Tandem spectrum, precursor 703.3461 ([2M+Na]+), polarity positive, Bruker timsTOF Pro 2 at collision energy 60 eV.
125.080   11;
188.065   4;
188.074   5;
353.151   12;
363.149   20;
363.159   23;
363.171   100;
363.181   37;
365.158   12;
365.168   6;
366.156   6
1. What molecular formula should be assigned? C20H24N2O3
2. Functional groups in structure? amide, methoxy, aniline nitrogen, benzene ring, pyrrolidine
3. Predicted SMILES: COCc1ccccc1C(=O)NC1CCN(c2ccccc2OC)C1
